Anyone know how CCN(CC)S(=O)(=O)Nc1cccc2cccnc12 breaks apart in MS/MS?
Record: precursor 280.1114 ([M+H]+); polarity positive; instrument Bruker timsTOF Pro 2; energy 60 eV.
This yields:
strong [over 30%]: 116.0503 | medium [5 to 30%]: 89.0397	142.0532 [C9H6N2+]	143.0613 [C9H7N2+] | weak [up to 5%]: 74.0980 [C4H12N+]
CCS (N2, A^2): 158.6
